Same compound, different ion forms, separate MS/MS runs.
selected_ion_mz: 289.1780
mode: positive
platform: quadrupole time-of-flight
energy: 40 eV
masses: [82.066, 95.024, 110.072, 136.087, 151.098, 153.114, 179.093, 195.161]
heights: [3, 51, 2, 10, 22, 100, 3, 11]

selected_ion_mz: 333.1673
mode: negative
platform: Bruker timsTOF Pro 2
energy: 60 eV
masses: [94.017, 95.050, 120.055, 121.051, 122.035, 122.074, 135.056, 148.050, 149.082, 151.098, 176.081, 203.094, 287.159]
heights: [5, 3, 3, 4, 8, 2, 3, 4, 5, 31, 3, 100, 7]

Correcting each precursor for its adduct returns 288.1707 from 289.1780 as [M+H]+, 288.1691 from 333.1673 as [M+HCOO]-.
Identify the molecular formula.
C14H20N6O
Q: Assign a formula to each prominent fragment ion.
from the [M+H]+ precursor, 195.161 C10H19N4+; 153.114 C7H13N4+; 151.098 C7H11N4+; 136.087 C7H10N3+; 95.024 C4H3N2O+
Structure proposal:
CC(C)n1cnnc1C1CCN(C(=O)c2cn[nH]c2)CC1
